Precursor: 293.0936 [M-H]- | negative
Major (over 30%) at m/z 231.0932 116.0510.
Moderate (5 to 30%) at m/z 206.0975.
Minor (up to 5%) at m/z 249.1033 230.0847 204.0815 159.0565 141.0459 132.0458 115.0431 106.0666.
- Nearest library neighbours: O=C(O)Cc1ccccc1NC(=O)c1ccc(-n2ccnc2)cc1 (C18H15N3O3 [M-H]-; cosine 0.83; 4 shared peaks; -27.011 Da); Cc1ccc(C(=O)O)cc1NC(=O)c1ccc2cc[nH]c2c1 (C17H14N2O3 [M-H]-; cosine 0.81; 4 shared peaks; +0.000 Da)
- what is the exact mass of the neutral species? 294.1004
- Formula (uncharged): C17H14N2O3
- Annotate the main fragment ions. 249.1033 C16H13N2O-, 231.0932 C16H11N2-, 116.0510 C8H6N-
- Losses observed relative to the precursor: CO2 (carbon dioxide) to 249.1033
- Translate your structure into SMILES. Cc1ccc(C(=O)O)cc1NC(=O)c1cccc2cc[nH]c12
- Which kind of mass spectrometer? Bruker timsTOF Pro 2
- Which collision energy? 40 eV
- CCS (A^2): 166.3
